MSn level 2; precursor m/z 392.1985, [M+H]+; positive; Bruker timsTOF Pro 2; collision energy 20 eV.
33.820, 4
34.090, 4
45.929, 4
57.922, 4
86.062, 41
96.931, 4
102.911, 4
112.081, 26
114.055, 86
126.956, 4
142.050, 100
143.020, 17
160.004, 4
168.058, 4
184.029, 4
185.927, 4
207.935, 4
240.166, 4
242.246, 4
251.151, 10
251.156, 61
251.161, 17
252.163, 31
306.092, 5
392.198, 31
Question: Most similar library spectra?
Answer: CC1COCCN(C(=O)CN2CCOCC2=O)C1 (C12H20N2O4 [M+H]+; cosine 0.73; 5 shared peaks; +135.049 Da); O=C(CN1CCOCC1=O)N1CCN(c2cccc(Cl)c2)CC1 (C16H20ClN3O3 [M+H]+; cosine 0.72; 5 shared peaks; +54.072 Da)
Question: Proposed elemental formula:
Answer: C20H26FN3O4
Question: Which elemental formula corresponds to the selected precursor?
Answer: C20H27FN3O4+
Question: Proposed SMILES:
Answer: Cc1ccc(CNC(=O)C2CCN(C(=O)CN3CCOCC3=O)CC2)cc1F
Question: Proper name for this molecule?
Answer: N-[(3-fluoro-4-methylphenyl)methyl]-1-[2-(3-oxomorpholin-4-yl)acetyl]piperidine-4-carboxamide
